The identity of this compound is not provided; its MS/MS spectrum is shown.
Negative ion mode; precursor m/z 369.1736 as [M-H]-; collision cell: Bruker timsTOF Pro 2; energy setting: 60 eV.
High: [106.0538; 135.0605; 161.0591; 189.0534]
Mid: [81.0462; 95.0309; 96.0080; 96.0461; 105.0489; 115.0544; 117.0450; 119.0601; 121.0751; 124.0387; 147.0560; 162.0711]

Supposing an [M-H]- ion, M works out to 369.1736 + 1.0073 = 370.1809 Da.
Accurate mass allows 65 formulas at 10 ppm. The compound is C20H23FN4O2 (+1.0 ppm, 11 rings plus double bonds).
The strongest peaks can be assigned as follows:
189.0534 C9H7N3O2-, loss of C11H15FN
135.0605 C9H8F-, loss of C11H14N4O2
124.0387 C6H6NO2-, loss of C14H16FN3
121.0751 C7H9N2-, loss of C13H13FN2O2
115.0544 C9H7-, loss of C11H15FN4O2
106.0538 C6H6N2-, loss of C14H16FN2O2
96.0080 C4H2NO2-, loss of C16H20FN3
95.0309 C6H4F-, loss of C14H18N4O2
81.0462 C4H5N2-, loss of C16H17FN2O2
Taken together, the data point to CN1C(=O)CC(C(=O)NCC2(c3cccc(F)c3)CC2)C1c1nccn1C (C20H23FN4O2).
